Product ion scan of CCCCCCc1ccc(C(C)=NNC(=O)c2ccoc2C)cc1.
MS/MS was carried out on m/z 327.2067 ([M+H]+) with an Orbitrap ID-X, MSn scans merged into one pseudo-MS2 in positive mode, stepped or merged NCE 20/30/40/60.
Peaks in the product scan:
#Mass | norm. int. | assignment
327.2067 | 57 | C20H27N2O2+
245.1649 | 5 | C15H21N2O+
202.1589 | 100 | C14H20N+
131.0727 | 4 | C9H9N+
116.0494 | 4 | C8H6N+
109.0282 | 6 | C6H5O2+
105.0697 | 6 | C8H9+
91.0540 | 79 | C7H7+
79.0541 | 3 | C6H7+
65.0385 | 15 | C5H5+
55.0541 | 4 | C4H7+
